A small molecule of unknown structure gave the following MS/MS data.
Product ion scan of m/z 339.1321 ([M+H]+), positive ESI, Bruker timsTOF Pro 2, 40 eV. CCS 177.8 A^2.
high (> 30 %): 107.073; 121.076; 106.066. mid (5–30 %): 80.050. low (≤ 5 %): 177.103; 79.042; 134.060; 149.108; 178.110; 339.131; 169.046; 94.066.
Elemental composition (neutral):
C17H17F3N2O2
SMILES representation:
CC(Oc1ccccc1C(F)(F)F)C(=O)NC(C)c1ccncc1
